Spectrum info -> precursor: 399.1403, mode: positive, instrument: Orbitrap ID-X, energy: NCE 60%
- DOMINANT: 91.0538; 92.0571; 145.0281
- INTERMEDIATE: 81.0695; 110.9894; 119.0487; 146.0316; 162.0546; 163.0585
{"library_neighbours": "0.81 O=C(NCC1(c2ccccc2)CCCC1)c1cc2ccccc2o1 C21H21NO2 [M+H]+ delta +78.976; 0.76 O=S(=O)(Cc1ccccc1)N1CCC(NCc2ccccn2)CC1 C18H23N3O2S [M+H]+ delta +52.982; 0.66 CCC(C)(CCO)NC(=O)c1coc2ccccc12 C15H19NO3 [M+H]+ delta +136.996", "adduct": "[M+Na]+", "candidate_formulas": "C17H24N6S2 (+1.8 ppm), C10H22F2N6O7 (-1.9 ppm), C20H24O7 (-3.0 ppm), C13H24N6O5S (-4.8 ppm), C18H24ClF3N2O (-4.9 ppm); 53 CHNOPSFCl formulas within 5 ppm", "formula": "C20H24O7", "precursor_ion": "C20H24NaO7+", "fragments": "145.0281 C9H5O2+; 119.0487 C8H7O+; 91.0538 C7H7+; 81.0695 C6H9+", "diagnostic_ions": "91.0538 = benzyl/tropylium", "smiles": "CCOC(=O)C(Oc1ccccc1OC)C(O)c1ccc(OC)c(OC)c1"}
